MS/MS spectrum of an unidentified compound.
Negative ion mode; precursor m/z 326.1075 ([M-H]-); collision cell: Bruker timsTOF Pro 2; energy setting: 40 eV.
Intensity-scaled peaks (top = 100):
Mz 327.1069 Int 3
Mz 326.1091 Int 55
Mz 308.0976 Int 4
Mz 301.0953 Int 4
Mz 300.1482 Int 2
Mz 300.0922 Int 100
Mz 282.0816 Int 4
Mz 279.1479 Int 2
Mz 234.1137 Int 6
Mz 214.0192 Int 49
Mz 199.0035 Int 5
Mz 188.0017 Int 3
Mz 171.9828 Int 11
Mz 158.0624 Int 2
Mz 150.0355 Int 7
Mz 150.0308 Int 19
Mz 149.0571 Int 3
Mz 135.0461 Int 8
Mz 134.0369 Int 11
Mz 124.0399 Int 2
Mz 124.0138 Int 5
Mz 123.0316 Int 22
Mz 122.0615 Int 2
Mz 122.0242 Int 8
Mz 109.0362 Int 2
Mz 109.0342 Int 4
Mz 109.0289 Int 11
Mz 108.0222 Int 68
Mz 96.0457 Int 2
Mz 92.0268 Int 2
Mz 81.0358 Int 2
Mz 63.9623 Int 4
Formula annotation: C15H21NO5S. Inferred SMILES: O=S(=O)(NC1CCCC(CO)C1)c1cccc2c1OCCO2.
